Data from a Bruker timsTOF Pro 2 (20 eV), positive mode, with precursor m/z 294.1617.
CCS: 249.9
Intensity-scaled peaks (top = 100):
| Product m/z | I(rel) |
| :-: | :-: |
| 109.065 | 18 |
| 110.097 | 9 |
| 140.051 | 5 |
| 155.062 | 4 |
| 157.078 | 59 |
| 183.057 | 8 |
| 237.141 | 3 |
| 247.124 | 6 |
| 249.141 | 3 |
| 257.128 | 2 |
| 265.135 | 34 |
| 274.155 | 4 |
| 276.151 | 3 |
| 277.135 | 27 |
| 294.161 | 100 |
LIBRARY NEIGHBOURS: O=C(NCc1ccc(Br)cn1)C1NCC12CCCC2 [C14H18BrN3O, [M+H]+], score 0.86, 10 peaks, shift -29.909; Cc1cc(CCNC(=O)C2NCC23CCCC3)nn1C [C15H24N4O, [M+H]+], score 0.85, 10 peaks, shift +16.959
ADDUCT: [M+H]+
CANDIDATE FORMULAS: C15H20FN3O2 (+1.6 ppm), C13H25FNO3P (-4.0 ppm), C14H25ClFNO2 (-4.6 ppm), C18H19N3O (+5.5 ppm), C10H23N5O3S (+7.7 ppm); 15 CHNOPSFCl formulas within 10 ppm
FORMULA: C15H20FN3O2
FRAGMENTS: 277.135 C15H18FN2O2+, 265.135 C14H18FN2O2+, 157.078 C7H10FN2O+, 110.097 C7H12N+, 109.065 C7H9O+
GROUPS: amide; methoxy; secondary amine; pyridine; aryl fluoride
SMILES: C1CCCC12CNC2C(=O)NCc1nccc(OC)c1F
